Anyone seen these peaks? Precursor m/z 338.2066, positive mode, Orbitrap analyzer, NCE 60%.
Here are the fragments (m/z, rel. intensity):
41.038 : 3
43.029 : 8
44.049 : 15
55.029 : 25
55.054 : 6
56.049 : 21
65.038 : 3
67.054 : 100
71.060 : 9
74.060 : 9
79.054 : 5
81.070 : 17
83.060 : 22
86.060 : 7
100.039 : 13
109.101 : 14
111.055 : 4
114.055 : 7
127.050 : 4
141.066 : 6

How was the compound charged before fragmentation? [M+H]+
Exact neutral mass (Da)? 337.2002
Which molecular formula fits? C17H27N3O4
Hydrogen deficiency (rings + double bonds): 6
Can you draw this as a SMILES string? CCc1noc(COCC(=O)N2CCOC3(CCCCCC3)C2)n1
